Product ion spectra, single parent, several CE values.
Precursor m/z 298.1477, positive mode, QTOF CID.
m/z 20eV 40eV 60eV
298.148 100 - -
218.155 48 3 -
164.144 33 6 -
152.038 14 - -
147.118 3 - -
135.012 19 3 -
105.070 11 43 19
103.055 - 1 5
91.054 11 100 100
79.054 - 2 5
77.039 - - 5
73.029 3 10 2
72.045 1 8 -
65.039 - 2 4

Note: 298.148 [C15H24NO3S+] is the top peak at low CE, replaced by 91.054 [C7H7+] once the energy is high.
Adduct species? [M+H]+
Write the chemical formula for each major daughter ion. 218.155 C14H20NO+, 164.144 C11H18N+, 152.038 C4H10NO3S+, 135.012 C4H7O3S+, 91.054 C7H7+
Predicted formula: C15H23NO3S
Deduced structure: O=S(C)(=O)CCC(=O)NCC(C)(C)Cc1ccccc1
